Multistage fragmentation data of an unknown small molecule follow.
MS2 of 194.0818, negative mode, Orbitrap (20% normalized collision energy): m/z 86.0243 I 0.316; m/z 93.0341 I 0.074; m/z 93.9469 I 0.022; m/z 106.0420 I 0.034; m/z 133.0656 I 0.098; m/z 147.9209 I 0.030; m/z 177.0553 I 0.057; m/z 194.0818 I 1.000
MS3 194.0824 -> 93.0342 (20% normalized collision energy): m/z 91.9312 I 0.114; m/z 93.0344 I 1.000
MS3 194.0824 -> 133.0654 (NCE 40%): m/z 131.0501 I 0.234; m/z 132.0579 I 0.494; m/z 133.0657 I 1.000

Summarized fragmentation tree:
C10H12NO3- -(C4H7NO2)-> C6H5O-
C10H12NO3- -(CH3NO2)-> C9H9O-
adduct	[M-H]-
formula	C10H13NO3
smiles	CC(N)(Cc1ccc(O)cc1)C(=O)O
name	Metyrosine
